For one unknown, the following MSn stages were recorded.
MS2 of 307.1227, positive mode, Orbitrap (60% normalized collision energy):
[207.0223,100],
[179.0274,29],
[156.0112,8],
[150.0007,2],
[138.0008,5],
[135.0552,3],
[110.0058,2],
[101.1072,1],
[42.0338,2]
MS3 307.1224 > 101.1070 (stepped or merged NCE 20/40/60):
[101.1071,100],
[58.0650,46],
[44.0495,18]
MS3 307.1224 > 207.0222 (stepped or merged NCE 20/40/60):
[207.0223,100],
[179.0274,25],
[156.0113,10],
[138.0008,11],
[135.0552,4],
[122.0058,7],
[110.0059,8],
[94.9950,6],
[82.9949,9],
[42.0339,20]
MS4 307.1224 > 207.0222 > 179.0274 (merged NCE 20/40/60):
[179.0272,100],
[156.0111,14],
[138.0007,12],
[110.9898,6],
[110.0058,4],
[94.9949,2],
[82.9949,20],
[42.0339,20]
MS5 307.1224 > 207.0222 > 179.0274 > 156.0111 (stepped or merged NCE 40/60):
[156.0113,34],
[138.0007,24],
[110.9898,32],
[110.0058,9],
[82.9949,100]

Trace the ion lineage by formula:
C14H19N4O2S+ -(C9H6N2O2S)-> C5H13N2+
C14H19N4O2S+ -(C5H12N2)-> C9H7N2O2S+ -(CO)-> C8H7N2OS+
adduct	[M+H]+
formula	C14H18N4O2S
smiles	O=C(c1sc2ncn(C)c(=O)c2c1C)N1CCN(C)CC1
